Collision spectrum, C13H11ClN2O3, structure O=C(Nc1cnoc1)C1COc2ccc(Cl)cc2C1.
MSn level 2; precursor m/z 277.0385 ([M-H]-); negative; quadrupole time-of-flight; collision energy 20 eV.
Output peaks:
- 82.0303; 29 "C4H4NO-"
- 83.0254; 61 "C3H3N2O-"
- 110.0251; 999 "C5H4NO2-"
- 111.0204; 492 "C4H3N2O2-"
- 122.0247; 303 "C6H4NO2-"
- 126.9955; 742 "C6H4ClO-"
- 179.0265; 23 "C10H8ClO-"
- 181.0061; 399 "C9H6ClO2-"
- 193.0057; 100 "C10H6ClO2-"
- 195.0208; 27
- 206.0379; 37
- 207.0228; 38
- 222.0329; 390
- 249.0427; 32 "C12H10ClN2O2-"
- 250.0281; 372 "C12H9ClNO3-"
- 259.0285; 40 "C13H8ClN2O2-"
- 277.0396; 398 "C13H10ClN2O3-"
Collision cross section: 161.8
